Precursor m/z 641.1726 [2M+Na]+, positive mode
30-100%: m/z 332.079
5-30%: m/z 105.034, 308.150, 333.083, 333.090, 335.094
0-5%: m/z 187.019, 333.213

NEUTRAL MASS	309.0914
FORMULA	C17H12FN3O2
NAME	1-{[2-(3-fluorophenyl)-1,3-oxazol-4-yl]methyl}-4-methyl-2-oxo-1,2-dihydropyridine-3-carbonitrile
SMILES	c1oc(-c2cccc(F)c2)nc1Cn1ccc(C)c(C#N)c1=O
INSTRUMENT	Bruker timsTOF Pro 2
COLLISION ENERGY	60 eV
CCS	229.6
